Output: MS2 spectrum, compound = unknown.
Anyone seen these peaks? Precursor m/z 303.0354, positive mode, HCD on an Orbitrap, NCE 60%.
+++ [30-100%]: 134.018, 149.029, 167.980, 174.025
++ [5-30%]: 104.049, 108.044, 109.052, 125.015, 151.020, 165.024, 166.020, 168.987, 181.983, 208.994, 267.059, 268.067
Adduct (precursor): [M+H]+. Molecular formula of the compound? C15H11ClN2OS. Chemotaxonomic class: Aniline and substituted anilines. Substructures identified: phenol, aniline nitrogen, benzene ring, thiazole, aryl chloride. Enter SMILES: Oc1ccc(Nc2nc(-c3ccc(Cl)cc3)cs2)cc1. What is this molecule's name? SKI II.
